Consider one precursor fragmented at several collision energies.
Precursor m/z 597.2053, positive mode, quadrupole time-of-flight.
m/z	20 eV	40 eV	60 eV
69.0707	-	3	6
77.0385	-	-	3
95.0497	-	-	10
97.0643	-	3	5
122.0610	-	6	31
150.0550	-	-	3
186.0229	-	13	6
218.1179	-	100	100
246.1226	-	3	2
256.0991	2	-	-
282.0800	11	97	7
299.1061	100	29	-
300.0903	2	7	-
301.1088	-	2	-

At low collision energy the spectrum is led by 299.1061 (C13H19N2O4S+); at high energy, 218.1179 (C13H16NO2+) takes over.
Question: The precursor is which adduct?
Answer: [2M+H]+
Question: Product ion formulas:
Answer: 299.1061 C13H19N2O4S+, 282.0800 C13H16NO4S+, 218.1179 C13H16NO2+, 186.0229 C7H8NO3S+, 122.0610 C7H8NO+, 95.0497 C6H7O+
Question: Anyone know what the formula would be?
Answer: C13H18N2O4S
Question: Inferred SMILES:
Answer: c1(S(N)(=O)=O)ccc(OC)c(NC(=O)C2CCCC2)c1
